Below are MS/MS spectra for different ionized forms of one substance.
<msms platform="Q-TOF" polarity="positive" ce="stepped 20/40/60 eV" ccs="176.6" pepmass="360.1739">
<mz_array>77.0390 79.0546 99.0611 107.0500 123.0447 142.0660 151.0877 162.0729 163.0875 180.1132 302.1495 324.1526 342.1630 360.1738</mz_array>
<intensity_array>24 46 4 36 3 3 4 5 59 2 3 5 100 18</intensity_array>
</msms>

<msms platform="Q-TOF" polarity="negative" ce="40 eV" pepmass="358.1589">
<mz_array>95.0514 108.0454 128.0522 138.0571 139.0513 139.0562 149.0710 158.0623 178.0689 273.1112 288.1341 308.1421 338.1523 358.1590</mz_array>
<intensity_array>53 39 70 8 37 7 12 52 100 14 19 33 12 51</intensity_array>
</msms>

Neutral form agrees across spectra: 359.1666 from 360.1739 as [M+H]+; 359.1662 from 358.1589 as [M-H]-.
FORMULA	C16H23F2N3O4
FRAGMENTS	from the [M+H]+ precursor, 342.1630 C16H22F2N3O3+, 324.1526 C16H20F2N3O2+, 162.0729 C7H10F2NO+, 79.0546 C6H7+, 77.0390 C6H5+
SMILES	Cc1noc(C2CC(O)C(CNC(=O)C(F)(F)C3CCOCC3)C2)n1
